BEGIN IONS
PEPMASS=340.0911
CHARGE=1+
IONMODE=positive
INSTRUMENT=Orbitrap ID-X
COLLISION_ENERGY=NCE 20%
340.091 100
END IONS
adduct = [M+H]+
formula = C18H14FN3OS
rdbe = 13
